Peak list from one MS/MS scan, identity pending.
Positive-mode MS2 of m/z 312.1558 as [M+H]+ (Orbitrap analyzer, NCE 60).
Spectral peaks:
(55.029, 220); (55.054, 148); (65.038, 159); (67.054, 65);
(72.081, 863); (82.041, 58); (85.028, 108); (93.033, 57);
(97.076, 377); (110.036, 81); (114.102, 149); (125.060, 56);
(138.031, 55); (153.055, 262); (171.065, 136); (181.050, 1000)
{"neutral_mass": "311.1481", "precursor_ion": "C14H22N3O5+", "fragments": "181.050 C9H9O4+, 153.055 C8H9O3+, 97.076 C5H9N2+", "formula": "C14H21N3O5", "rdbe": "6", "smiles": "COc1cc(C(=O)OCCCCN=C(N)N)cc(OC)c1O", "name": "Leonurine"}
